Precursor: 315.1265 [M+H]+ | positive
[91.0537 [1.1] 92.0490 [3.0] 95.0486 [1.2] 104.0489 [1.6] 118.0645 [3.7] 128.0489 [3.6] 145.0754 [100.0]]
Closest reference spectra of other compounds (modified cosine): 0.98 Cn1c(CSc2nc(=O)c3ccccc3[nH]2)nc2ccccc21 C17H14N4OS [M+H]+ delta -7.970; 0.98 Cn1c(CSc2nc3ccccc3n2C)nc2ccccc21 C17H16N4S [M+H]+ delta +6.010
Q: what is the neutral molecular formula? C16H18N4OS
Calculated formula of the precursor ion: C16H19N4OS+
Fragmentation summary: 145.0754 C9H9N2+, 128.0489 C9H6N+
Which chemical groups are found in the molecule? thioether, benzene ring, imidazole, pyrimidine
What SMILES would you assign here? C(C)Cc1cc(=O)nc(SCc2nc3ccccc3n2C)[nH]1
Which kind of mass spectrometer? Orbitrap ID-X
Energy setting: NCE 60
